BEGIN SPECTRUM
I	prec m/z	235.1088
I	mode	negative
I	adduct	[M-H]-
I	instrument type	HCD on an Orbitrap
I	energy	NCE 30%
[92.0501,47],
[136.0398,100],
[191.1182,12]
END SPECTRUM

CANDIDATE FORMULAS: C12H16N2O3 (-0.1 ppm), C10H18F2N2S (+0.8 ppm), C7H17ClN6O (+3.6 ppm), C6H17N6O2P (+4.3 ppm), C9H17FN2O4 (-4.9 ppm)
FORMULA: C12H16N2O3
FRAGMENTS: 191.1182 C11H15N2O-; 136.0398 C7H6NO2-; 92.0501 C6H6N-
NEUTRAL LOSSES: CO2 (carbon dioxide) to 191.1182
GROUPS: carboxylic acid; urea; benzene ring
SMILES: CC(C)(C)NC(=O)Nc1cccc(C(=O)O)c1
